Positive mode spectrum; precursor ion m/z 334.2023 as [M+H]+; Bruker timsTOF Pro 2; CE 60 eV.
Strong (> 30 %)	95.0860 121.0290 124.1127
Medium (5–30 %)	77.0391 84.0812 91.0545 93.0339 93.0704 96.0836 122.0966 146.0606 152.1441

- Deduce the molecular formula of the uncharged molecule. C19H27NO4
- Functional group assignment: carboxylic acid, tertiary amine, benzene ring, morpholine
- Please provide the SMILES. CC1CN(CCOc2ccccc2C(=O)O)CC2(CCCCC2)O1
